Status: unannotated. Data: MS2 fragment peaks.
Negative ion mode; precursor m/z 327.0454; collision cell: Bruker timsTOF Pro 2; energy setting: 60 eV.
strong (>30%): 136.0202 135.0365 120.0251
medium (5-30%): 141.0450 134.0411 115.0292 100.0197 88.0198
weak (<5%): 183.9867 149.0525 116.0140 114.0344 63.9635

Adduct [M-H]- -> M = 327.0454 + 1.0073 = 328.0527 Da
Of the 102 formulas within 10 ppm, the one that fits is C13H13FN2O5S (-0.7 ppm, RDBE 8).
Proposed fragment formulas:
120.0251 C7H3FN-, loss of C6H9NO5S
100.0197 C7H2N-, loss of C6H10FNO5S
88.0198 C6H2N-, loss of C7H10FNO5S
Parts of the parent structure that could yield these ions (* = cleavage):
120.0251 *c1ccc(C#N)c(F)c1
100.0197 *c1ccc(C#N)c(*)c1
The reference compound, N#Cc1ccc(S(=O)(=O)N2CCOCC2CC(=O)O)cc1F, has the formula C13H13FN2O5S.
